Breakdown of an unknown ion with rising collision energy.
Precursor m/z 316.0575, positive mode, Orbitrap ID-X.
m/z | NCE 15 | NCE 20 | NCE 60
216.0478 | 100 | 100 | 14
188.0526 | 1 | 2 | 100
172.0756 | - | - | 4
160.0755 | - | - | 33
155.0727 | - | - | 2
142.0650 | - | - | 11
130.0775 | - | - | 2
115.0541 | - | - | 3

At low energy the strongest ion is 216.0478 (C12H10NOS+), but at high energy 188.0526 (C11H10NS+) outgrows it.
{"adduct": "[M+H]+", "fragments": "216.0478 C12H10NOS+, 188.0526 C11H10NS+, 142.0650 C10H8N+", "formula": "C15H13N3OS2", "smiles": "Cc1cc(SCC(=O)Nc2nccs2)nc2ccccc12", "name": "2-[(4-methyl-2-quinolinyl)sulfanyl]-N-(1,3-thiazol-2-yl)acetamide"}
